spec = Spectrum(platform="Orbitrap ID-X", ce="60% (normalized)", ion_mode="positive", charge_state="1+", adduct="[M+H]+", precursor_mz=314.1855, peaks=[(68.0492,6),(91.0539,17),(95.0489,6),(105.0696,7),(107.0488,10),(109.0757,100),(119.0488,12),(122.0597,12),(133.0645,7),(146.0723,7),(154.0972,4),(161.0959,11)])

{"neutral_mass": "313.1790", "precursor_ion": "C18H24N3O2+", "diagnostic_ions": "91.0539 = benzyl/tropylium", "formula": "C18H23N3O2", "smiles": "C(=O)(Cc1c(C)n[nH]c1C)NC1CC(C)(C)Oc2ccccc21", "name": "2-(3,5-dimethyl-1H-pyrazol-4-yl)-N-(2,2-dimethyl-3,4-dihydro-2H-1-benzopyran-4-yl)acetamide"}
